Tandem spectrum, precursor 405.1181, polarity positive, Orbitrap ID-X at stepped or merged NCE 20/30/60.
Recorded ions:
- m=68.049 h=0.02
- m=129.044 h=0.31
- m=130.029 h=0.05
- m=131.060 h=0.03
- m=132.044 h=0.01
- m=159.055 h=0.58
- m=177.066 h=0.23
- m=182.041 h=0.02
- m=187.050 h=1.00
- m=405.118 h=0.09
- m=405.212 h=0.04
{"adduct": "[M+H]+", "formula": "C19H15F3N4O3", "smiles": "O=C(Cn1cnc2ccccc2c1=O)N1CC(Oc2ccnc(C(F)(F)F)c2)C1"}
